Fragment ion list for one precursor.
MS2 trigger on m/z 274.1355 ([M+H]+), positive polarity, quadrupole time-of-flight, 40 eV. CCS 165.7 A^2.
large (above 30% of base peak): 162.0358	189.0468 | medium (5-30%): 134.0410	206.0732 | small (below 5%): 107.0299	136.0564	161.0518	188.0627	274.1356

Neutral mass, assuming [M+H]+: 274.1355 - 1.0073 = 273.1282 Da.
Taking C15H16FN3O from the 16 candidates at 10 ppm (+1.8 ppm error, RDBE 9).
So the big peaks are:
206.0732 C10H9FN3O+, loss of C5H8
189.0468 C10H6FN2O+, loss of C5H11N
188.0627 C10H7FN3+, loss of C5H10O
162.0358 C9H5FNO+, loss of C6H12N2
134.0410 C8H5FN+, loss of C7H12N2O
Substructures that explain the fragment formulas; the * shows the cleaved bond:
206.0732 *NC(=O)c1cc(F)ccc1-n1ccnc1
189.0468 *C(=O)c1cc(F)ccc1-n1ccnc1
Compound: O=C(NC1CCCC1)c1cc(F)ccc1-n1ccnc1; Formula: C15H16FN3O
